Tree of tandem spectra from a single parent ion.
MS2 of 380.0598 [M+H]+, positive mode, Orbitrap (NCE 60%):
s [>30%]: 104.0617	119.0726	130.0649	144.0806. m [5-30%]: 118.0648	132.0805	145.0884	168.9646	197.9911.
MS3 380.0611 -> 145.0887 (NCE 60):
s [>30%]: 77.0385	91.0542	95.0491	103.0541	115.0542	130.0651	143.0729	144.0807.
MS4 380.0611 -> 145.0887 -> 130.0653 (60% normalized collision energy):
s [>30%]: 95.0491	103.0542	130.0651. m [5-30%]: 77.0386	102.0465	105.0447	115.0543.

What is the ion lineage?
C16H19BrN3O3+ -(C6H8BrN2O3)-> C10H11N+ -(CH3)-> C9H8N+
{"formula": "C16H18BrN3O3", "smiles": "N1(C(=O)NCc2cc(C)no2)CCOC(c2ccccc2Br)C1"}
